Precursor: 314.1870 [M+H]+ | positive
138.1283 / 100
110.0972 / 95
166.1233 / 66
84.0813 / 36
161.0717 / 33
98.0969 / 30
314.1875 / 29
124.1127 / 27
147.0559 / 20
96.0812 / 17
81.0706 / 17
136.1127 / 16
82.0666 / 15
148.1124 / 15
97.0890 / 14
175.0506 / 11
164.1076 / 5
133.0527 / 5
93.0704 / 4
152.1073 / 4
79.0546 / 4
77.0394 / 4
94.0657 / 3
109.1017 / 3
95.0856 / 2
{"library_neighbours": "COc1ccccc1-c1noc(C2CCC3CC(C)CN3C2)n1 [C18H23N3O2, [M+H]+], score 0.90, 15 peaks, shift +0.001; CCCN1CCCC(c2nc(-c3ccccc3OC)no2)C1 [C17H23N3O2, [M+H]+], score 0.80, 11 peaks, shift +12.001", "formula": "C18H23N3O2", "precursor_ion": "C18H24N3O2+", "fragments": "161.0717 C9H9N2O+, 138.1283 C9H16N+, 110.0972 C7H12N+, 98.0969 C6H12N+, 84.0813 C5H10N+", "groups": "methoxy, tertiary amine, benzene ring, piperidine, pyrrolidine", "smiles": "COc1ccc(-c2noc(C3CCC4CC(C)CN4C3)n2)cc1", "instrument": "Bruker timsTOF Pro 2", "collision_energy": "40 eV", "ccs": "184.1"}
